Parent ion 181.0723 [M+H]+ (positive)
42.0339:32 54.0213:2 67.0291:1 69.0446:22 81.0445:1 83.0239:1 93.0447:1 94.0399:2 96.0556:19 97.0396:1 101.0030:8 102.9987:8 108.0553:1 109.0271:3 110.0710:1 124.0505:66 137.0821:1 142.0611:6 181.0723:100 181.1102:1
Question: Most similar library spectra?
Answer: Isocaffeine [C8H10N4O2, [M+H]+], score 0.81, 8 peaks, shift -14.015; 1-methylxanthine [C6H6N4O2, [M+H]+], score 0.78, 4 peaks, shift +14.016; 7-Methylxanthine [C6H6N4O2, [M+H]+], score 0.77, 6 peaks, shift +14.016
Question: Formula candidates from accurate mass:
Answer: C7H8N4O2 (+1.7 ppm), C7H16OS2 (+4.3 ppm)
Question: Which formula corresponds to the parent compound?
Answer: C7H8N4O2
Question: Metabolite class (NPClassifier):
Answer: Alkaloids > Pseudoalkaloids > Purine alkaloids
Question: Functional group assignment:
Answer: imidazole; pyrimidine
Question: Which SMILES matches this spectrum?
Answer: Cn1c(=O)c2[nH]cnc2n(C)c1=O
Question: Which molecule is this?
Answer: theophylline
Question: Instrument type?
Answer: Orbitrap ID-X, MSn scans merged into one pseudo-MS2
Question: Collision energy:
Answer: merged NCE 20/40/45/60
